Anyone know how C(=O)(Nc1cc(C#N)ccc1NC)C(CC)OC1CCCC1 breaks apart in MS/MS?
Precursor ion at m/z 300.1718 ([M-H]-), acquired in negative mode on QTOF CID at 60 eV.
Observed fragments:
104.0370  4%
115.0294  11% (C7H3N2-)
117.0447  4% (C7H5N2-)
129.0319  3%
131.0485  100%
140.0247  3% (C8H2N3-)
142.0410  43% (C8H4N3-)
144.0557  3% (C8H6N3-)
146.0721  6% (C8H8N3-)
155.0480  2%
158.0358  15% (C8H4N3O-)
168.0562  6% (C10H6N3-)
180.0555  2% (C11H6N3-)
198.0662  6% (C11H8N3O-)
Collision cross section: 188.3
